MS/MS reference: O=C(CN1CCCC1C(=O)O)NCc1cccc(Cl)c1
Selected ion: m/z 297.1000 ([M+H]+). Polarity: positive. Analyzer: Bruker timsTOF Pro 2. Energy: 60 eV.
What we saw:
s [> 30 %] | 125.016 / 100.077 / 82.067 / 70.067
m [5–30 %] | 128.072 / 99.000 / 89.040 / 84.082
Collision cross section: 173.7
